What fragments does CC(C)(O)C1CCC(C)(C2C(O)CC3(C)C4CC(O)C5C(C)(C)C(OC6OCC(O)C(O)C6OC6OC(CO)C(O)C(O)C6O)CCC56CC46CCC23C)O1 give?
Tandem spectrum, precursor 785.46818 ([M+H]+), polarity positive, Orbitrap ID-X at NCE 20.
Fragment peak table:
# ABUNDANT [>30%]
143.10675 [C8H15O2+]
# LESS ABUNDANT [5-30%]
125.09608 [C8H13O+]	127.11171 [C8H15O+]	141.12743 [C9H17O+]
# LOW ABUNDANCE [<5%]
107.08559 [C8H11+]	437.34341 [C30H45O2+]
